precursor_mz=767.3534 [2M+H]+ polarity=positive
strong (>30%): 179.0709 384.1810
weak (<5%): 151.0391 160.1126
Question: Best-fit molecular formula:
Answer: C22H25NO5
Question: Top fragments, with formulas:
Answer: 384.1810 C22H26NO5+, 179.0709 C10H11O3+, 151.0391 C8H7O3+
Question: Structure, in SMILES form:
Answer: CCOc1ccc(C(=O)N2CCC(C(=O)O)(c3ccccc3)CC2)cc1OC
Question: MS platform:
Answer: Bruker timsTOF Pro 2
Question: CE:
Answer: stepped 20/40/60 eV
Question: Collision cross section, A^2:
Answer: 278.1
